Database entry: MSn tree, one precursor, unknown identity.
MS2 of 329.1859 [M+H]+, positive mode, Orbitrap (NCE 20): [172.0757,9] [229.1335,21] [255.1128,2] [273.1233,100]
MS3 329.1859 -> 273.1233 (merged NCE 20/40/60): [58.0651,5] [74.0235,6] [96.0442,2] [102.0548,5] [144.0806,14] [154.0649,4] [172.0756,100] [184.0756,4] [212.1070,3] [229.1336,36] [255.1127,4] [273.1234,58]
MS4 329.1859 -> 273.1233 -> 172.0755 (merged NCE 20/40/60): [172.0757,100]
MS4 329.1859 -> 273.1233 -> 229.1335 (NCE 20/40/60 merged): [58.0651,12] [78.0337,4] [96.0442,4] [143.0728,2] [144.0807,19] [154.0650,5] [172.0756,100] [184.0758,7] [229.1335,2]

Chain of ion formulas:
C19H25N2O3+ -(C4H8)-> C15H17N2O3+ -(C4H7NO2)-> C11H10NO+
C19H25N2O3+ -(C4H8)-> C15H17N2O3+ -(CO2)-> C14H17N2O+
formula: C19H24N2O3
smiles: CC(C)(C)OC(=O)NCCCOc1ccc(-c2ccccn2)cc1
